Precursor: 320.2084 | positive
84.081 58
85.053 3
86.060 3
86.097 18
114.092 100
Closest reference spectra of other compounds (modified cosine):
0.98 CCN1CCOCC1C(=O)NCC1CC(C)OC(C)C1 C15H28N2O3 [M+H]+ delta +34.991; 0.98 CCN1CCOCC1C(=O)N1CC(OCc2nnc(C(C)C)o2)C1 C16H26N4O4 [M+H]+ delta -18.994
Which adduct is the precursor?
[M+H]+
What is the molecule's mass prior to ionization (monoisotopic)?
319.2008
Which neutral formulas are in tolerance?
C16H25N5O2 (+0.9 ppm), C15H29NO6 (+5.1 ppm), C13H29N5O2S (-9.6 ppm); 11 CHNOPSFCl formulas within 10 ppm
Give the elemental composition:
C16H25N5O2
Unsaturation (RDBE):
7
Assigned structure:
C1CN(c2nccnc2C)CCN1C(=O)C1COCCN1CC
Instrument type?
Bruker timsTOF Pro 2
Collision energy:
60 eV
Collision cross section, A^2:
179.6
